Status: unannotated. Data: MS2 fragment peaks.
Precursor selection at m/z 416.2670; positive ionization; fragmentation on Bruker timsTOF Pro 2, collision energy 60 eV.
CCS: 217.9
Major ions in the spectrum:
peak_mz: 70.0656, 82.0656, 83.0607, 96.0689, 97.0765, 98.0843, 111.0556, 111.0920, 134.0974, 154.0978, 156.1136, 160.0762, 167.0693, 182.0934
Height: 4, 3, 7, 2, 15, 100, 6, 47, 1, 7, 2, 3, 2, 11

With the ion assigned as [M+H]+, the free molecule has mass 416.2670 - 1.0073 = 415.2597.
There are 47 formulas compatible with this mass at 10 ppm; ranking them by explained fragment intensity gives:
C22H33N5O3 +3.3 ppm, 100%
C16H34N9O2P +5.8 ppm, 100%
C19H35ClFN7 -7.0 ppm, 100%
Tied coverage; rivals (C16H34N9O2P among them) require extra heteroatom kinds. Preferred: C22H33N5O3, +3.3 ppm, RDBE 9.
Interpreting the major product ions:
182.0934 C8H12N3O2+, loss of C14H22N2O
111.0920 C6H11N2+, loss of C16H23N3O3
98.0843 C5H10N2+, loss of C17H24N3O3
97.0765 C5H9N2+, loss of C17H25N3O3
83.0607 C4H7N2+, loss of C18H27N3O3
Fragments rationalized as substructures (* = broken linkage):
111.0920 *CN1CCN(C*)CC1
83.0607 *N1CCN(*)CC1
With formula C22H33N5O3, the structure that explains the spectrum is C1CN(CC(=O)Nc2cccc(C)c2C)CCN1CC(=O)NC(=O)NC1CCCC1.
